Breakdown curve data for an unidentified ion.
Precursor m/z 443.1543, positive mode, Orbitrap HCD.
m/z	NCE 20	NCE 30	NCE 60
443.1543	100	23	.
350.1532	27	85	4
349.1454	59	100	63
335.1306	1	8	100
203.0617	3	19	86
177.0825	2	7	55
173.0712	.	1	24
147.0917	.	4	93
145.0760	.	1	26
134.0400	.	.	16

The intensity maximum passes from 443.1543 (C22H24FN4O3S+) at low energy to 335.1306 (C19H16FN4O+) at high energy.
Adduct	[M+H]+
Fragments	349.1454 C20H18FN4O+, 335.1306 C19H16FN4O+, 203.0617 C11H8FN2O+, 177.0825 C10H10FN2+, 173.0712 C10H9N2O+, 147.0917 C9H11N2+, 145.0760 C9H9N2+
Formula	C22H23FN4O3S
Smiles	CCS(=O)(=O)N1CCCc2cc(NC(=O)c3cc(-c4ccc(F)cc4)nn3C)ccc21
